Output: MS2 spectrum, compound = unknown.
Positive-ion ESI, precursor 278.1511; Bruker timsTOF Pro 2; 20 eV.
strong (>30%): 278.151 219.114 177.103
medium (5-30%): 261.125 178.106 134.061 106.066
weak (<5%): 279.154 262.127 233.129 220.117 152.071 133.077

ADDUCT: [M+H]+
NEUTRAL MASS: 277.1426
PRECURSOR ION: C14H20N3O3+
FRAGMENTS: 261.125 C14H17N2O3+; 219.114 C12H15N2O2+; 177.103 C10H13N2O+; 134.061 C8H8NO+; 106.066 C7H8N+
NEUTRAL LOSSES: H3N (ammonia) to 261.125
FORMULA: C14H19N3O3
RDBE: 7
GROUPS: amide, pyridine, morpholine
NAME: 2-[4-(3,5-dimethylpyridine-2-carbonyl)morpholin-3-yl]acetamide
SMILES: Cc1cnc(C(=O)N2CCOCC2CC(N)=O)c(C)c1
